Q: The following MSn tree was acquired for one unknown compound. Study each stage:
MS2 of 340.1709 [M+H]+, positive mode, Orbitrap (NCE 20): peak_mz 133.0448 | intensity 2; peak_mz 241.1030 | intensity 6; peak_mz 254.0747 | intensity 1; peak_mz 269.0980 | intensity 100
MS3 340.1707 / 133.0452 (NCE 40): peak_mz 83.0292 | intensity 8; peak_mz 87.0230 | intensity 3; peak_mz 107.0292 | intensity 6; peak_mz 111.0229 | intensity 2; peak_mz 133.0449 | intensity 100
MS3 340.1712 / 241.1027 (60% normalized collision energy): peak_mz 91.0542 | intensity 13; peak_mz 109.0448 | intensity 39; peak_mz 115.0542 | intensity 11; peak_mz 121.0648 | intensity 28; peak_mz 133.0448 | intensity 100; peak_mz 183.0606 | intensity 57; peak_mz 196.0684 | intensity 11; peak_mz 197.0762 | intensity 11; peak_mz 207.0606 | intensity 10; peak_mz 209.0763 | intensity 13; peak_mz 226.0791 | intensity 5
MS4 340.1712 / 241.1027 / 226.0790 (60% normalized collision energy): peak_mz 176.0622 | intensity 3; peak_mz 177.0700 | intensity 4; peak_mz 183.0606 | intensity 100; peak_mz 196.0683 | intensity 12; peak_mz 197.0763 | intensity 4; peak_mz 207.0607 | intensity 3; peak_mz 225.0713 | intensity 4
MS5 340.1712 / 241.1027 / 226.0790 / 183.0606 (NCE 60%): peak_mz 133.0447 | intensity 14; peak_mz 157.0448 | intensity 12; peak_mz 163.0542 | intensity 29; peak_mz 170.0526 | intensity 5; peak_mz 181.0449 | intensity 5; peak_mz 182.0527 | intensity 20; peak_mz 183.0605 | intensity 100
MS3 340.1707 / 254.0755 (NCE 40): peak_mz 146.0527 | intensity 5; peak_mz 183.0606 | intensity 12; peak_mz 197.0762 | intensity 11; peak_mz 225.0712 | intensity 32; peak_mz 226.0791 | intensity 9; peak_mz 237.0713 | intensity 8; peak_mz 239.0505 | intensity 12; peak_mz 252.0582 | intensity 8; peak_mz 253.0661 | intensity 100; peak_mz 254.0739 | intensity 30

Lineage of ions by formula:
C21H23FNO2+, minus C12H17NO2 gives C9H6F+
C21H23FNO2+, minus C5H9NO gives C16H14FO+, minus CH3 gives C15H11FO+, minus C2H3O gives C13H8F+
C21H23FNO2+, minus C5H12N gives C16H11FO2+
formula	C21H22FNO2
smiles	COc1ccc2c(c1)C(c1ccc(F)cc1)=C(CN1CCCC1)CO2
